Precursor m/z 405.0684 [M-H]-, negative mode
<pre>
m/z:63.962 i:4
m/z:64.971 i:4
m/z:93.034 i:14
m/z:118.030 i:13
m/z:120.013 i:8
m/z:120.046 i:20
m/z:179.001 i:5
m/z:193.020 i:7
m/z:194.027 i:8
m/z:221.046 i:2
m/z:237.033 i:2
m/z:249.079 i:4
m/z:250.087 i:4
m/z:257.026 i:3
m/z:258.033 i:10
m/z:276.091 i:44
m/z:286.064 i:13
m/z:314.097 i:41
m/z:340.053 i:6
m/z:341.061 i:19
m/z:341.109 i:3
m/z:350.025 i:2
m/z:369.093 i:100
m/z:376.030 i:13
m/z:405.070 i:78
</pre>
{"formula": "C19H19ClN2O4S", "fragments": "369.093 C19H17N2O4S-; 341.061 C17H13N2O4S-; 120.046 C7H6NO-", "groups": "amide; sulfonamide; benzene ring; aryl chloride", "smiles": "O=C(NC1CCOc2ccccc21)c1ccc(Cl)c(S(=O)(=O)NC2CC2)c1", "instrument": "Bruker timsTOF Pro 2", "collision_energy": "20/40/60 eV combined", "ccs": "196.8"}
